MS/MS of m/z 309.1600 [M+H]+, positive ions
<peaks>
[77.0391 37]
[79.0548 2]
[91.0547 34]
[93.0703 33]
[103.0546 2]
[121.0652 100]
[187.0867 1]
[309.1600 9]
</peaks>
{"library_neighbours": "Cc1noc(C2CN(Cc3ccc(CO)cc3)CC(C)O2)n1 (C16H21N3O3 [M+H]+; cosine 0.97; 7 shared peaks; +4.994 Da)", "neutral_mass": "308.1525", "candidate_formulas": "C19H20N2O2 (+0.8 ppm), C18H25ClO2 (-5.1 ppm), C13H22F2N2O4 (-6.6 ppm), C12H25FN4S2 (+7.3 ppm), C15H26ClFO3 (-8.8 ppm); 26 CHNOPSFCl formulas within 10 ppm", "formula": "C19H20N2O2", "precursor_ion": "C19H21N2O2+", "fragments": "121.0652 C8H9O+; 91.0547 C7H7+; 77.0391 C6H5+", "smiles": "N#Cc1cccc(C2CN(Cc3ccc(CO)cc3)CCO2)c1", "name": "3-(4-{[4-(hydroxymethyl)phenyl]methyl}morpholin-2-yl)benzonitrile", "instrument": "Bruker timsTOF Pro 2", "collision_energy": "stepped 20/40/60 eV", "ccs": "184.8"}
